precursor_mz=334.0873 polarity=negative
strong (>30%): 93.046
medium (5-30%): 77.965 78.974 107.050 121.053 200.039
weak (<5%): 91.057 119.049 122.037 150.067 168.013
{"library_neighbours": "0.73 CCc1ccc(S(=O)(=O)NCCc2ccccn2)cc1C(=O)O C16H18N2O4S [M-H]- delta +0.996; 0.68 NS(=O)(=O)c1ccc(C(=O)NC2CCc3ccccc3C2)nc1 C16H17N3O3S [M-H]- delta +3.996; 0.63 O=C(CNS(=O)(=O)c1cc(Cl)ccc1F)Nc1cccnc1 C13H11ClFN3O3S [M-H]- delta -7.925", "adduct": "[M-H]-", "candidate_formulas": "C9H23Cl2N5O2S (-1.1 ppm), C15H17N3O4S (+1.8 ppm), C8H20ClFN5O4P (+6.1 ppm), C17H15F2NO4 (-7.0 ppm), C11H10F5N7 (+8.3 ppm); 76 CHNOPSFCl formulas within 10 ppm", "formula": "C15H17N3O4S", "fragments": "107.050 C7H7O-, 93.046 C5H5N2-, 77.965 NO2S-", "groups": "amide; methoxy; sulfonamide; benzene ring; pyridine", "smiles": "COc1ccc(C)cc1S(=O)(=O)NCC(=O)Nc1cccnc1", "name": "2-(2-methoxy-5-methylbenzenesulfonamido)-N-(pyridin-3-yl)acetamide", "instrument": "Bruker timsTOF Pro 2", "collision_energy": "60 eV", "ccs": "175.7"}
